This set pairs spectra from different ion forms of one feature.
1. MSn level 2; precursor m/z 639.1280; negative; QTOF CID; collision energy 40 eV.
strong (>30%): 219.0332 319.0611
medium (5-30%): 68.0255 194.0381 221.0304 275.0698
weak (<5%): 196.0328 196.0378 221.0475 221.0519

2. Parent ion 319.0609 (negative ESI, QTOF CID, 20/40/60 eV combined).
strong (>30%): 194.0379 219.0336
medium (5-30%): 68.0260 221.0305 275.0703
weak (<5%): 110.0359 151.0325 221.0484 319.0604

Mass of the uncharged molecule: 320.0676 from 639.1280 as [2M-H]-; 320.0682 from 319.0609 as [M-H]-.
1. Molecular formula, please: C14H13ClN4O3
2. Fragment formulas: from the [M-H]- precursor, 275.0703 C13H12ClN4O-; 194.0379 C10H9ClNO-; 151.0325 C9H8Cl-; 68.0260 C2H2N3-
3. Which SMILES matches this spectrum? O=C(O)Cn1cnc(NC(=O)C2CC2c2ccccc2Cl)n1
